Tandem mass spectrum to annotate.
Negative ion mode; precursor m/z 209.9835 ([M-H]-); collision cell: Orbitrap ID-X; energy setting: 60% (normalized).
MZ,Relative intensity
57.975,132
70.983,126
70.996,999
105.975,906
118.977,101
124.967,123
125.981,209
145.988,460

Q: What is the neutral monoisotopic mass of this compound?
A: 210.9915
Q: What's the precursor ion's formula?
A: C6H3F3NO2S-
Q: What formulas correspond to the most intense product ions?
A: 145.988 C5H2F2NS-; 125.981 C5HFNS-; 118.977 C4HF2S-; 105.975 C5NS-
Q: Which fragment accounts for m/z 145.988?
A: C5H2F2NS-
Q: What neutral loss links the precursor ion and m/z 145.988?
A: CHFO2
Q: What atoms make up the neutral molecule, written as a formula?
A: C6H4F3NO2S
Q: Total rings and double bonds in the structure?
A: 4
Q: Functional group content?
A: carboxylic acid, thiazole, trifluoromethyl
Q: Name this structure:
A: 2-[4-(trifluoromethyl)-1,3-thiazol-2-yl]acetic acid
Q: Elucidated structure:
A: O=C(O)Cc1nc(C(F)(F)F)cs1
